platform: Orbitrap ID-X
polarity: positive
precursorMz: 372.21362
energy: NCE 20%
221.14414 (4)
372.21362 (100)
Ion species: [M+H]+. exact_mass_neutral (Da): 371.2070. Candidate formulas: C18H25N7O2 (-1.7 ppm), C20H28F3NO2 (-2.3 ppm), C18H27F6N (+4.2 ppm); 26 CHNOPSFCl formulas within 5 ppm. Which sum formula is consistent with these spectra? C18H25N7O2.
